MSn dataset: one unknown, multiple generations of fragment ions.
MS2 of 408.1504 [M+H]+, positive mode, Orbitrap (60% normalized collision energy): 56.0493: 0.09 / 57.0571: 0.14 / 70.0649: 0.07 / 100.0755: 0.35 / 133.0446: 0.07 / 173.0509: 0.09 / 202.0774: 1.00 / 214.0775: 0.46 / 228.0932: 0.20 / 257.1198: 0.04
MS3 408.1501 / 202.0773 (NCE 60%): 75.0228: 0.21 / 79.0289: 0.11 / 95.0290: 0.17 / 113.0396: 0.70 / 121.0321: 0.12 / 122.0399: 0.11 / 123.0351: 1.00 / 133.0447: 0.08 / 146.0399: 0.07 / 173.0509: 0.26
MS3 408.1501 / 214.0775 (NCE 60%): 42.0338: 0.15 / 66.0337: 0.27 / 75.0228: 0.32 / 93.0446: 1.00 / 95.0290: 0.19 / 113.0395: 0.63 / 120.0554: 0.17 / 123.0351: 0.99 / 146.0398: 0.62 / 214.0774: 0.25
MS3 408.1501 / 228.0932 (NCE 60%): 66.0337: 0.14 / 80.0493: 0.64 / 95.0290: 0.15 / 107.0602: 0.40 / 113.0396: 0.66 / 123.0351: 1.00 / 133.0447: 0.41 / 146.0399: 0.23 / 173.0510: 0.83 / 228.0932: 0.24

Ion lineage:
C18H23FN5O3S+, minus C7H14N2O3S gives C11H9FN3+
C18H23FN5O3S+, minus C6H14N2O3S gives C12H9FN3+
C18H23FN5O3S+, minus C5H12N2O3S gives C13H11FN3+
FORMULA: C18H22FN5O3S
SMILES: CN(C1CN(c2ccc(-c3ccc(F)cc3)nn2)C1)S(=O)(=O)N1CCOCC1
